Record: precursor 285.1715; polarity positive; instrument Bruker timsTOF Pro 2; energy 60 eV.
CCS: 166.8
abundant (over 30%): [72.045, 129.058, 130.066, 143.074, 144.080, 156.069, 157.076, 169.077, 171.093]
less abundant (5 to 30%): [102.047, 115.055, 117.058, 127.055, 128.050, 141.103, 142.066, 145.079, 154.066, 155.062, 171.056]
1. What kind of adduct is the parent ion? [M+H]+
2. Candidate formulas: C16H20N4O (+1.8 ppm), C8H24N6O3S (+4.1 ppm), C13H26F2O2S (+7.3 ppm); 16 CHNOPSFCl formulas within 10 ppm
3. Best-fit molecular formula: C16H20N4O
4. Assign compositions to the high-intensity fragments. 169.077 C11H9N2+; 157.076 C10H9N2+; 156.069 C10H8N2+; 129.058 C9H7N+; 72.045 C3H6NO+
5. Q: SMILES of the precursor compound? CN(C)C(=O)N1CCN(c2ccnc3ccccc23)CC1
